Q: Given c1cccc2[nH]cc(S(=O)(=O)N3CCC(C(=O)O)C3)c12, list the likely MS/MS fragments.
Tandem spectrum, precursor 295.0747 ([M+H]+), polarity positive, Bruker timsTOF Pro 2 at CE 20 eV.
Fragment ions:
m/z;Relative;Ion
98.0606;0.11;C5H8NO+
116.0709;0.75;C5H10NO2+
132.0450;0.29;
180.0119;1.00;C8H6NO2S+
197.1083;0.38;
231.1138;0.33;
277.0647;0.15;C13H13N2O3S+
295.0748;0.07;C13H15N2O4S+
